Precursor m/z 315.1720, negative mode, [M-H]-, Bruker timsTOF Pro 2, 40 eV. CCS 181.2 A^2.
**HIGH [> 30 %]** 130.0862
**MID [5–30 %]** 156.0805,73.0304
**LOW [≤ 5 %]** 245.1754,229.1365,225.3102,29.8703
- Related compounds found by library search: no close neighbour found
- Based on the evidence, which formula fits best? C18H24N2O3
- Which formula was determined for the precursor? C18H23N2O3-
- Structure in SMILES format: CCc1cccc2c(CC(=O)N(CC)CC(C)C(=O)O)c[nH]c12
